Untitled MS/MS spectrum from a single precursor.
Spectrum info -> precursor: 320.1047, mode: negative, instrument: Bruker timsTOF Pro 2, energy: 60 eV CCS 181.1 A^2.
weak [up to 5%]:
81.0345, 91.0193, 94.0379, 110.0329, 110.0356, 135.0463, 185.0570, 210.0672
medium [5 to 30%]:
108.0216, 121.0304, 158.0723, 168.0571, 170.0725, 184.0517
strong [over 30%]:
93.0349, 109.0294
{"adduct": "[M-H]-", "neutral_mass": "321.1113", "precursor_ion": "C18H14N3O3-", "fragments": "184.0517 C10H6N3O-; 170.0725 C10H8N3-; 168.0571 C10H6N3-; 158.0723 C9H8N3-; 121.0304 C7H5O2-; 109.0294 C6H5O2-; 108.0216 C4H2N3O-; 93.0349 C6H5O-", "formula": "C18H15N3O3", "rdbe": "13", "groups": "amide; benzene ring; pyrazole", "smiles": "O=C(Nc1cc(-c2ccccc2)n[nH]1)C1COc2ccccc2O1"}
